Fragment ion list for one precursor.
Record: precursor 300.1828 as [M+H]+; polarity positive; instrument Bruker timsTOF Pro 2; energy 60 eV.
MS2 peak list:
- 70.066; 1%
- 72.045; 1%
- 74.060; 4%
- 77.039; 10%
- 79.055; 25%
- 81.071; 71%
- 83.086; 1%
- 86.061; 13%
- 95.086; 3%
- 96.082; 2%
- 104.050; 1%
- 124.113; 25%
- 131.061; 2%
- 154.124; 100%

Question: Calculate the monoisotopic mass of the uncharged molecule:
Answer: 299.1746
Question: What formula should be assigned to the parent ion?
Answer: C16H22N5O+
Question: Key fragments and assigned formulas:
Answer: 154.124 C9H16NO+, 124.113 C8H14N+, 95.086 C7H11+, 86.061 C4H8NO+, 81.071 C6H9+, 79.055 C6H7+, 77.039 C6H5+, 74.060 C3H8NO+
Question: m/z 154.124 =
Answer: C9H16NO+
Question: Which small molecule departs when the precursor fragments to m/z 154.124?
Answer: C7H6N4
Question: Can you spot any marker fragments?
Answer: 77.039 = phenyl
Question: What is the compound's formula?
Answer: C16H21N5O
Question: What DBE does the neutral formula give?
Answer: 9
Question: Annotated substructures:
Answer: tertiary amine, benzene ring, morpholine
Question: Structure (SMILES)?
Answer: c1ccc(-n2nnnc2CN2CCOC3(CCCC3)C2)cc1
